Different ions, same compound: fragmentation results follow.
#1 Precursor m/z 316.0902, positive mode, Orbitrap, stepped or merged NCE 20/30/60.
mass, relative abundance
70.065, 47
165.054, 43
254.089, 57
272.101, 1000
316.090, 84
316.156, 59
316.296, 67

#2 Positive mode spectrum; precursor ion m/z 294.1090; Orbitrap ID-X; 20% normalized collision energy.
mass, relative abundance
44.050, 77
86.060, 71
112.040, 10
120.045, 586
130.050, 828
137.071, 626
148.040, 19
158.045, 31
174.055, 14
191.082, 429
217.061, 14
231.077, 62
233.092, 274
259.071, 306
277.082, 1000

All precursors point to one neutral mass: 293.1010 from 316.0902 as [M+Na]+, 293.1017 from 294.1090 as [M+H]+.
Which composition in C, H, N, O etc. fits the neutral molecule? C13H15N3O5
What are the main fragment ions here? from the [M+H]+ precursor, 277.082 C13H13N2O5+, 191.082 C10H11N2O2+, 137.071 C7H9N2O+, 130.050 C5H8NO3+, 120.045 C7H6NO+
What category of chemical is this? Benzene and substituted derivatives
Metabolite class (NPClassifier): Alkaloids / Anthranilic acid alkaloids / Anthranillic acid derivatives
Please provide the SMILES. CC(NC(=O)CC(=O)O)C(=O)Nc1ccccc1C(N)=O
Record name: 3-[[1-(2-carbamoylanilino)-1-oxopropan-2-yl]amino]-3-oxopropanoic acid
What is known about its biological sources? Penicillium chrysogenum
